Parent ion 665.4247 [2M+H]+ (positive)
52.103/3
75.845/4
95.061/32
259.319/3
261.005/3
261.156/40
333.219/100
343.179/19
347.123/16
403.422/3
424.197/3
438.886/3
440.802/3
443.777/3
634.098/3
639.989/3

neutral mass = 332.2100
formula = C19H28N2O3
fragments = 333.219 C19H29N2O3+, 95.061 C5H7N2+
groups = amide, alcohol, primary amine, benzene ring, piperidine
smiles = CCOC1CC(O)C12CCN(C(=O)C(N)Cc1ccccc1)CC2
instrument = Bruker timsTOF Pro 2
collision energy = 40 eV
ccs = 250.6
